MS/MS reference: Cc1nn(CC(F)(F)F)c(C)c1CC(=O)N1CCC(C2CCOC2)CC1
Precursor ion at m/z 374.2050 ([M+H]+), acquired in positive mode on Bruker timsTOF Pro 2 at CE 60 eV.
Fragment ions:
{82.0650, 8} C5H8N+; {122.0841, 3} C7H10N2+; {124.0371, 27}; {150.0526, 2}; {156.1387, 8} C9H18NO+; {191.0797, 100} C8H10F3N2+; {219.0744, 3} C9H10F3N2O+
